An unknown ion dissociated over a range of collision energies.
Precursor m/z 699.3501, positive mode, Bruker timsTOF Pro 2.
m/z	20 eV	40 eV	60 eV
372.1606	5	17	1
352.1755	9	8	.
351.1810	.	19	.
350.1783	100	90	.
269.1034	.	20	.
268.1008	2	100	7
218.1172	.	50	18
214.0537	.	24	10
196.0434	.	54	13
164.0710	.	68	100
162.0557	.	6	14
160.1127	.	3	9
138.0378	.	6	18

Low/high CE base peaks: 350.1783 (C19H28NO3S+) / 164.0710 (C9H10NO2+).
Which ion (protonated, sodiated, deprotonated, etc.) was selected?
[2M+H]+
Fragment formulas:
350.1783 C19H28NO3S+; 268.1008 C13H18NO3S+; 218.1172 C13H16NO2+; 214.0537 C9H12NO3S+; 196.0434 C9H10NO2S+; 164.0710 C9H10NO2+; 162.0557 C9H8NO2+; 138.0378 C7H8NS+
What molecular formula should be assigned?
C19H27NO3S
Enter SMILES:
O=C(COCC1CC1)Nc1cccc(CS(=O)C2CCCCC2)c1
Name:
N-{3-[(cyclohexanesulfinyl)methyl]phenyl}-2-(cyclopropylmethoxy)acetamide
